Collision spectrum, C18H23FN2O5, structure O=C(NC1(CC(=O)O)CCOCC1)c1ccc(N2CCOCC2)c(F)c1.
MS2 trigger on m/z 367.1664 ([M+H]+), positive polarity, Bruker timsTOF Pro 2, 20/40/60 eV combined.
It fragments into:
SMALL [≤ 5 %]: 109.0456 [C7H6F+]	138.0722 [C8H9FN+]	164.0514 [C9H7FNO+]	180.0829 [C10H11FNO+]
MEDIUM [5–30 %]: 181.0783 [C9H10FN2O+]	367.1670 [C18H24FN2O5+]
LARGE [> 30 %]: 208.0781 [C11H11FNO2+]
Collision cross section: 189.6
